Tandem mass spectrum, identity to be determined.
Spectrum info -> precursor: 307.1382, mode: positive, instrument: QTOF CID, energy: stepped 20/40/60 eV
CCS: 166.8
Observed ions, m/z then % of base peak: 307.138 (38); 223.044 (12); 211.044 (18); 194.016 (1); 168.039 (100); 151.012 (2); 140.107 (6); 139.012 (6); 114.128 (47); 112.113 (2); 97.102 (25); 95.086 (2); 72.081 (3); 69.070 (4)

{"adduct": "[M+H]+", "formula": "C12H17F3N4O2", "smiles": "CCCC1(CNC(=O)NCc2nc(C(F)(F)F)no2)CC1"}
